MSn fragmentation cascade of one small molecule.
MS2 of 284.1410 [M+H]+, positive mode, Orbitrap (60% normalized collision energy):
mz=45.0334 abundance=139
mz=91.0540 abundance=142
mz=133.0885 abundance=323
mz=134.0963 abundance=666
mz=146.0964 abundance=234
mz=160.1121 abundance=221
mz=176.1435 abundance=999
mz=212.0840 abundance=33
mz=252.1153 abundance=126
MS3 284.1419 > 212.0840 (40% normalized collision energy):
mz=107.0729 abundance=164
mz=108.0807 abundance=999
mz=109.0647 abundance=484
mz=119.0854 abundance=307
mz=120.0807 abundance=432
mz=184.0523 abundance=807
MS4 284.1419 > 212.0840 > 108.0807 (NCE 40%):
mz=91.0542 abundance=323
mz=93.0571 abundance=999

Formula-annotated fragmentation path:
C15H23ClNO2+ -(C4H8O)-> C11H15ClNO+
formula: C15H22ClNO2
class: Benzenoids > Benzene and substituted derivatives > Anilides
smiles: CCc1cccc(C)c1N(C(=O)CCl)C(C)COC
name: Metolachlor
